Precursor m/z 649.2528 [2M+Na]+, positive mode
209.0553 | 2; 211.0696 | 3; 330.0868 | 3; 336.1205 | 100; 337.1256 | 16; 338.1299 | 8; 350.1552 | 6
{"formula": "C18H19NO4", "instrument": "Bruker timsTOF Pro 2", "collision_energy": "40 eV", "ccs": "228.4"}
